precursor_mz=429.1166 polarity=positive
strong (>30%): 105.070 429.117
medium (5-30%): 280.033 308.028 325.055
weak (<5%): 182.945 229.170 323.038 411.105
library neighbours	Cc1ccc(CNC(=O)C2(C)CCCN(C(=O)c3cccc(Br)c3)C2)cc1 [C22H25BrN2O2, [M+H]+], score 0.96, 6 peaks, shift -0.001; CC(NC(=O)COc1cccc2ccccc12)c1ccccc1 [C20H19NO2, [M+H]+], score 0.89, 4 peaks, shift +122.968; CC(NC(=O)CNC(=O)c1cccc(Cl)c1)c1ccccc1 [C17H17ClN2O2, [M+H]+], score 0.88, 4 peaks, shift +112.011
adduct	[M+H]+
formula	C22H25BrN2O2
neutral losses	H2O (water) to 411.105
smiles	Cc1ccccc1CNC(=O)C1(C)CCCN(C(=O)c2ccccc2Br)C1
name	1-(2-bromobenzoyl)-3-methyl-N-[(2-methylphenyl)methyl]piperidine-3-carboxamide
instrument	Orbitrap ID-X
collision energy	15% (normalized)
